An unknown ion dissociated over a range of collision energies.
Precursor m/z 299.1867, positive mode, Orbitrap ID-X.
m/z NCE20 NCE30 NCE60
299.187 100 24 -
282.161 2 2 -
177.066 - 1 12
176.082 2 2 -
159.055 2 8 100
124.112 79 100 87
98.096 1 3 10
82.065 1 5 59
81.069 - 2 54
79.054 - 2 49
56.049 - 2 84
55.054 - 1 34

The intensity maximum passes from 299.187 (C17H23N4O+) at low energy to 159.055 (C9H7N2O+) at high energy.
1. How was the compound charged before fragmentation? [M+H]+
2. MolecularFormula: C17H22N4O
3. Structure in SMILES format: Cn1nc(C(=O)NC2CC3CCCC(C2)N3)c2ccccc21
